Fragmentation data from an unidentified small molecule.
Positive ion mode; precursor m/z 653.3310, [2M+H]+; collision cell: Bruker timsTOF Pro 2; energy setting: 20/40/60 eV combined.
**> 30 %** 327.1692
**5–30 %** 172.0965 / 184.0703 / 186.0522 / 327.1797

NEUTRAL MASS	326.1630
PRECURSOR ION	C38H45N4O6+
FRAGMENTS	327.1692 C19H23N2O3+
FORMULA	C19H22N2O3
RDBE	10
GROUPS	amide, alcohol, benzene ring, piperidine
SMILES	Cc1ccc(-c2ocnc2C(=O)N2CC3CCCC(C2)C3O)cc1
NAME	3-[5-(4-methylphenyl)-1,3-oxazole-4-carbonyl]-3-azabicyclo[3.3.1]nonan-9-ol
